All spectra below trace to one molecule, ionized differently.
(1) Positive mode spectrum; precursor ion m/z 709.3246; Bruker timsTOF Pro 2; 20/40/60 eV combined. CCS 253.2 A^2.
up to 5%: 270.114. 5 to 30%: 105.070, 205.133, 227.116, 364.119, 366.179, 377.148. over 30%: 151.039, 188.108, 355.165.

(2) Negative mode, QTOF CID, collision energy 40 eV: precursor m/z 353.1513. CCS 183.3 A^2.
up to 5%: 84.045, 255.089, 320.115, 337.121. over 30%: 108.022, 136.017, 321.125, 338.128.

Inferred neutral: 354.1587 from 709.3246 as [2M+H]+; 354.1586 from 353.1513 as [M-H]-
FORMULA	C20H22N2O4
FRAGMENTS	from the [2M+H]+ precursor, 355.165 C20H23N2O4+; 205.133 C12H17N2O+; 188.108 C12H14NO+; 151.039 C8H7O3+; 105.070 C8H9+
SMILES	COc1cccc(C(=O)NCc2cccc(CN3CCCC3=O)c2)c1O
